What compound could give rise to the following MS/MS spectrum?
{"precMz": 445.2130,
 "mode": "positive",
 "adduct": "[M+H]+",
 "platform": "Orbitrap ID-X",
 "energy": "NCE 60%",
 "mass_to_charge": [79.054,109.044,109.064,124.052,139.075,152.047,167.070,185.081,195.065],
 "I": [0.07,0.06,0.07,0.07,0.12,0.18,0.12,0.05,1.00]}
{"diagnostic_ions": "109.044 = fluorobenzyl", "formula": "C24H29FN2O5", "smiles": "COc1cc(C(=O)N2CCCC(C)(C(=O)NCc3ccc(F)cc3)C2)cc(OC)c1OC"}
